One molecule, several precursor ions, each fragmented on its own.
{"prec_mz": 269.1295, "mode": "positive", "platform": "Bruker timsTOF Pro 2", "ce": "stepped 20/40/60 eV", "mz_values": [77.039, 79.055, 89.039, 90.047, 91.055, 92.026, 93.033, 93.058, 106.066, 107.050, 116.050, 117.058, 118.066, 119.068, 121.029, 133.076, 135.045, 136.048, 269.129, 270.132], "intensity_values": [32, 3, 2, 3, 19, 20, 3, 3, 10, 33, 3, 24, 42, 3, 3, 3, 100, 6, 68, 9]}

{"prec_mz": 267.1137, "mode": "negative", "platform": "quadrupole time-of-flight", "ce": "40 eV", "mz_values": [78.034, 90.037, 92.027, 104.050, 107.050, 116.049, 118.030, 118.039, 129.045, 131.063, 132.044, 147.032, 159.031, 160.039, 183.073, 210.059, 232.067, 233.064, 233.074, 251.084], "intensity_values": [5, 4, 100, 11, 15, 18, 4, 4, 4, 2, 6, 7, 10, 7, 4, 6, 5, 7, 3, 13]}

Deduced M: 268.1222 from 269.1295 as [M+H]+; 268.1210 from 267.1137 as [M-H]-.
Q: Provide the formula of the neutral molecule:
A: C16H16N2O2
Q: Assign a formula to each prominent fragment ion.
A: from the [M-H]- precursor, 251.084 C15H11N2O2-, 116.049 C8H6N-, 107.050 C7H7O-, 104.050 C7H6N-, 92.027 C6H4O-
Q: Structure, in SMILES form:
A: COc1cccc(C(=O)NC2CC2c2cccnc2)c1
